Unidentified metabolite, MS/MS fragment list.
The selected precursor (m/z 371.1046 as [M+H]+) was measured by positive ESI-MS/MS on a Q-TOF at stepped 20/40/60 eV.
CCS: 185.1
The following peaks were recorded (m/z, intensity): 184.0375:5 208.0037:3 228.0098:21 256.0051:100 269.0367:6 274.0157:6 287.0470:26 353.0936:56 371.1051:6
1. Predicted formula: C17H17F3N2O2S
2. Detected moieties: amide; alcohol; benzene ring; thiazole; trifluoromethyl
3. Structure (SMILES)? CN(CC1(CO)CC1)C(=O)c1csc(-c2cccc(C(F)(F)F)c2)n1
